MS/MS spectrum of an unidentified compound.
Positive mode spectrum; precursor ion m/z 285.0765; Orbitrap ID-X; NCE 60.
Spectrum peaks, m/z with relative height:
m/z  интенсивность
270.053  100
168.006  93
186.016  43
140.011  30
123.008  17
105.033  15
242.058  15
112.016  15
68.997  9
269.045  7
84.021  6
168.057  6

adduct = [M+H]+
formula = C16H12O5
smiles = COc1cc2oc(-c3ccccc3)cc(=O)c2c(O)c1O
name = Negletein
reported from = Desmos cochinchinensis, Desmos dumosus, Desmos chinensis
